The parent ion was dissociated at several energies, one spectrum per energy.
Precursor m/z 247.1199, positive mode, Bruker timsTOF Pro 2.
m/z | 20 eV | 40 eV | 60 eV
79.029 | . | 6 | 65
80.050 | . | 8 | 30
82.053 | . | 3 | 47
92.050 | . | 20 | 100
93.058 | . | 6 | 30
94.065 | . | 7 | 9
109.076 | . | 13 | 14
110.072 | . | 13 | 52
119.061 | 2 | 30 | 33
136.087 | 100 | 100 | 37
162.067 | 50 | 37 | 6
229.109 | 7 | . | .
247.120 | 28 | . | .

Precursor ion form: [M+H]+
Main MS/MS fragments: 162.067 C8H8N3O+, 136.087 C7H10N3+, 119.061 C7H7N2+, 82.053 C4H6N2+, 80.050 C5H6N+, 79.029 C4H3N2+
Formula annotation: C12H14N4O2
SMILES: n1nc(C2CC2)ccc1NC(=O)NCC#CCO
